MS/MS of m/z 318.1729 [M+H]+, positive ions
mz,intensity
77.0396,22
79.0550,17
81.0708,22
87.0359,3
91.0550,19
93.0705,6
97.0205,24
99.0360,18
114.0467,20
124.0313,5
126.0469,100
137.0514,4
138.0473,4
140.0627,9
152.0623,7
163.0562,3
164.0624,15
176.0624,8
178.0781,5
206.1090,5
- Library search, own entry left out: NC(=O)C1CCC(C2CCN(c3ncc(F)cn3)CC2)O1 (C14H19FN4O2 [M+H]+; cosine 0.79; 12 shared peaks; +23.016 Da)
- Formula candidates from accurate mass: C16H20FN5O (+1.4 ppm), C15H25ClFN3O (-4.4 ppm), C19H19N5 (+5.0 ppm), C17H29Cl2N (-6.6 ppm), C13H24FN5OS (-9.3 ppm); 25 CHNOPSFCl formulas within 10 ppm
- Empirical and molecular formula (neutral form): C16H20FN5O
- State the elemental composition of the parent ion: C16H21FN5O+
- Rings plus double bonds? 9
- Which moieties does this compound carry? pyrrolidine, pyrimidine, aryl fluoride
- Can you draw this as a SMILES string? CC(C)c1noc(C23CCCC2CN(c2ncc(F)cn2)C3)n1
- Instrument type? Bruker timsTOF Pro 2
- Which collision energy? 60 eV
- CCS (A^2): 171.4
